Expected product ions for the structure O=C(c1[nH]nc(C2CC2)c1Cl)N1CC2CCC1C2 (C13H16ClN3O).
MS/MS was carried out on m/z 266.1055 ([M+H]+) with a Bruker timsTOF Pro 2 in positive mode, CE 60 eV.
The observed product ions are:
#         m/z       Intensity assignment
1         169.0164  0.30      C7H6ClN2O+
2         125.9872  0.04      C4HClN3+
3         114.0107  0.05
4         112.9793  0.10
5         106.0523  0.03      C6H6N2+
6         105.0449  0.11      C6H5N2+
7         105.0336  0.09      C7H5O+
8         86.9998   0.24
9         86.9633   0.17
10        84.9837   0.02
11        81.0699   0.08      C6H9+
12        78.0462   0.34      C6H6+
13        78.0337   0.08      C5H4N+
14        77.0387   1.00      C6H5+
15        77.0019   0.02      C5HO+
16        68.0499   0.03      C4H6N+
CCS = 157.9
